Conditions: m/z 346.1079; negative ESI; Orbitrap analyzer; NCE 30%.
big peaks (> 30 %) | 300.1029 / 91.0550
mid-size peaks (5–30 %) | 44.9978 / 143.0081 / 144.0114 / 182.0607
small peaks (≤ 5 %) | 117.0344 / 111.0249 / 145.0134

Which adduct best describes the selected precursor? [M+HCOO]-. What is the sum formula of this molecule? C20H15NO2. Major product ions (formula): 300.1029 C20H14NO2-, 182.0607 C12H8NO-, 91.0550 C7H7-. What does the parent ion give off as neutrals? CH2O2 (formic acid from the adduct) to 300.1029. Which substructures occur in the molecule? amide, benzene ring, furan. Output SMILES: O=C(Cc1ccccc1)Nc1ccc2c(c1)oc1ccccc12.
